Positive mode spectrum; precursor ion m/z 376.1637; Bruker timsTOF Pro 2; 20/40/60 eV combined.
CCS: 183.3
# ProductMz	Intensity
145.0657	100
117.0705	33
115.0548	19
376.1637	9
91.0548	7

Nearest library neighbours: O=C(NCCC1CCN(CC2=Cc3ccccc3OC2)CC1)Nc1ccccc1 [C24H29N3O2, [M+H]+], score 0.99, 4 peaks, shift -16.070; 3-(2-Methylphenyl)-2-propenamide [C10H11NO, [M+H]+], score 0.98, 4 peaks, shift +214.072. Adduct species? [M+H]+. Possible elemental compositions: C15H32ClFNO2PS (+0.1 ppm), C20H20F3N3O (+1.5 ppm), C23H19F2N3 (+4.6 ppm), C16H26ClF4NO2 (-6.4 ppm); 83 CHNOPSFCl formulas within 10 ppm. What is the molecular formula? C20H20F3N3O. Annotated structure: O=C(c1cccc2c1CCC2)N1CCN(c2ccc(C(F)(F)F)cn2)CC1. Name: 1-(2,3-dihydro-1H-indene-4-carbonyl)-4-[5-(trifluoromethyl)pyridin-2-yl]piperazine.
